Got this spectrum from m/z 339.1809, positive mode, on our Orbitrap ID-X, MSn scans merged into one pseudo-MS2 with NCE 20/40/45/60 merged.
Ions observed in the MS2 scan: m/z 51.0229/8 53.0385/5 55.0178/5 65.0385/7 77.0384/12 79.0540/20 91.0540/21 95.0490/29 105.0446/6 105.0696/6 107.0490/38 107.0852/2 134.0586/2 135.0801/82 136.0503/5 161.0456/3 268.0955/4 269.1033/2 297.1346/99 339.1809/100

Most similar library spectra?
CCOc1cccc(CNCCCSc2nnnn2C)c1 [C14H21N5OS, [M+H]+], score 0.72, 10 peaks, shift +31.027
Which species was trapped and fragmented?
[M+H]+
Formula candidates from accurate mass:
C19H22N4O2 (-1.9 ppm), C16H28F2O3S (+2.7 ppm), C13H27ClN4O4 (+4.6 ppm), C13H28Cl2N6 (-4.8 ppm); 20 CHNOPSFCl formulas within 5 ppm
Which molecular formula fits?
C19H22N4O2
Diagnostic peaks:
91.0540 = benzyl/tropylium, 77.0384 = phenyl
Putative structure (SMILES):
n1(C(C)C)c(=O)c(NCc2cccc(OCC)c2)nc2ccncc21
Library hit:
2-{[(3-ETHOXYPHENYL)METHYL]AMINO}-4-(PROPAN-2-YL)-3H,4H-PYRIDO[3,4-B]PYRAZIN-3-ONE
